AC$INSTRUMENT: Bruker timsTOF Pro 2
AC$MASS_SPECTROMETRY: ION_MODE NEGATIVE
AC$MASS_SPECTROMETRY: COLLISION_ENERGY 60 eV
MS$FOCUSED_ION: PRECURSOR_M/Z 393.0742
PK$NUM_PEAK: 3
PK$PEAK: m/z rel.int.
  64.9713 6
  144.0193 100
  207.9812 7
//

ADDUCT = [M-H]-
FORMULA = C15H17F3N2O5S
SMILES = C1CN(C(C)C)C(=O)CN1S(=O)(=O)c1ccc(C(=O)O)c(C(F)(F)F)c1
NAME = 4-{[3-oxo-4-(propan-2-yl)piperazin-1-yl]sulfonyl}-2-(trifluoromethyl)benzoic acid
